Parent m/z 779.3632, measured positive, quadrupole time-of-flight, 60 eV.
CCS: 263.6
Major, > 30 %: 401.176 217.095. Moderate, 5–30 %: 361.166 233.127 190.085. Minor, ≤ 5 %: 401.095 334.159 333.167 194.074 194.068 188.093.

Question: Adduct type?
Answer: [2M+Na]+
Question: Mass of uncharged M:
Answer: 378.1867
Question: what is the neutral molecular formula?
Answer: C19H24F2N4O2
Question: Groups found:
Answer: amide, benzene ring, imidazole
Question: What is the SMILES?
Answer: CC(NC(=O)CNC(=O)C1CCCCC1)c1nc2ccccc2n1C(F)F
Question: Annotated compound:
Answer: 2-(cyclohexylformamido)-N-{1-[1-(difluoromethyl)-1H-1,3-benzodiazol-2-yl]ethyl}acetamide
